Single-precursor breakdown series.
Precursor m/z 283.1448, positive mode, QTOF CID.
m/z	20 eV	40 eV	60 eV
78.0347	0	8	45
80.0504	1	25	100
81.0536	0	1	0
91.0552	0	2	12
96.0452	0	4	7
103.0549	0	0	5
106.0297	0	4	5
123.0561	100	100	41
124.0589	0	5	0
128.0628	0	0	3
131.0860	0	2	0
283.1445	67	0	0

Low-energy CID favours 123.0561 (C6H7N2O+), whereas high-energy CID favours 80.0504 (C5H6N+).
Ionization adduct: [M+H]+
Empirical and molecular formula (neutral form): C17H18N2O2
Structure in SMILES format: O=C(NC1(c2ccccc2)CCOCC1)c1cccnc1
